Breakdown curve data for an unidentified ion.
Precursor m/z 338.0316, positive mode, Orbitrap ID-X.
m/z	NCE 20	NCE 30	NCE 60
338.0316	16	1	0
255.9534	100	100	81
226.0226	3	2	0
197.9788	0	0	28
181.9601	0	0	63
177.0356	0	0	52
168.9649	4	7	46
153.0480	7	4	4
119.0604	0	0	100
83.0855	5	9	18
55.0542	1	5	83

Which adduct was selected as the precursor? [M+H]+. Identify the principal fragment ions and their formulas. 255.9534 C8H7BrN3S+, 177.0356 C8H7N3S+, 83.0855 C6H11+, 55.0542 C4H7+. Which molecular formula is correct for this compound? C14H16BrN3S. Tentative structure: Brc1ccccc1-c1n[nH]c(=S)n1C1CCCCC1.
